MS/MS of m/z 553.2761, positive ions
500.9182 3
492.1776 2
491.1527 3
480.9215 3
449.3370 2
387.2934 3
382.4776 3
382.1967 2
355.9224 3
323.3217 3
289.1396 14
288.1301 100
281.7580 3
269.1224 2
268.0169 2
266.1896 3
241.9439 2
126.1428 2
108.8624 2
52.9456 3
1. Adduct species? [2M+Na]+
2. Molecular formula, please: C13H19N3O3
3. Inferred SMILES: C1CC(CCC(=O)O)CN(C(=O)c2cnn(C)c2)C1
4. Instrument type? Bruker timsTOF Pro 2
5. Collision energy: 60 eV
6. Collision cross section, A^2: 279.5
